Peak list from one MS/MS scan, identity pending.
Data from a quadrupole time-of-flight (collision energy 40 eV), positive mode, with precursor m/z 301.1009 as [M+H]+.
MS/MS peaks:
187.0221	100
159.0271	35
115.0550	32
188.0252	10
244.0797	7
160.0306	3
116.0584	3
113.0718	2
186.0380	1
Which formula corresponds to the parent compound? C16H16N2O2S
Structural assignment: CN1CCN(C(=O)c2cscc2-c2ccccc2)CC1=O
